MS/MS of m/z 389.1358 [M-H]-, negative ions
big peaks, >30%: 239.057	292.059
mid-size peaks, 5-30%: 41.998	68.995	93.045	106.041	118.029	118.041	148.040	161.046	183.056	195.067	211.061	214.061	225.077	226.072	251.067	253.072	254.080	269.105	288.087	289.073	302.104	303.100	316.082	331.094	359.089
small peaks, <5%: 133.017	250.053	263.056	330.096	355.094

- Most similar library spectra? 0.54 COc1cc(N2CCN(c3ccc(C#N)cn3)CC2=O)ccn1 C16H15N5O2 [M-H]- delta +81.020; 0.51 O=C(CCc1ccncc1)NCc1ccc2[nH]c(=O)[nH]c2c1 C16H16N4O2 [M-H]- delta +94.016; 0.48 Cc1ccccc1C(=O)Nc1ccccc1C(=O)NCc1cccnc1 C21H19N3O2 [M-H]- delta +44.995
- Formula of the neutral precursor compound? C20H18N6O3
- Identify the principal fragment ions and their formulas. 359.089 C18H11N6O3-, 331.094 C17H11N6O2-, 253.072 C13H9N4O2-, 225.077 C12H9N4O-, 106.041 C5H4N3-
- Which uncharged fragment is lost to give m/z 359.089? C2H6
- Ontology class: Pyrimidines and pyrimidine derivatives
- Can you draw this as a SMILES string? COc1ccc(-c2cc3nccn3c(Nc3ncccc3C(N)=O)n2)cc1OC
- What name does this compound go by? BAY 61-3606
- Instrument: Orbitrap ID-X
- Collision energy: NCE 60
